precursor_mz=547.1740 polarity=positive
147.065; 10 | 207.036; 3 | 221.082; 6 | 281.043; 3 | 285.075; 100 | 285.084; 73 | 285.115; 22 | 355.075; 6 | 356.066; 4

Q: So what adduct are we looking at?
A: [2M+Na]+
Q: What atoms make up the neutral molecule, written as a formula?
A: C14H12F2N2O
Q: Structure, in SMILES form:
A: CN(Cc1ccccn1)C(=O)c1ccc(F)cc1F
Q: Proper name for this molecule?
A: 2,4-difluoro-N-methyl-N-[(pyridin-2-yl)methyl]benzamide
Q: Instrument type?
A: Bruker timsTOF Pro 2
Q: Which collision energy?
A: 40 eV
Q: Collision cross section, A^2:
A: 221.7
